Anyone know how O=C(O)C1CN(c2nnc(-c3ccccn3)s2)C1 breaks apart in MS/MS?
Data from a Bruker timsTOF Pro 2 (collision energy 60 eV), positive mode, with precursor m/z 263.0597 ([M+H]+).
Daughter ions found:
<pre>
71.9905   3;
76.0185   3;
77.0263   16;
78.0341   68;
79.0419   27;
87.0019   2;
104.0374   100;
105.0449   52;
122.0066   10;
123.0146   7;
136.0225   3;
162.0128   10
</pre>
Collision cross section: 156.7
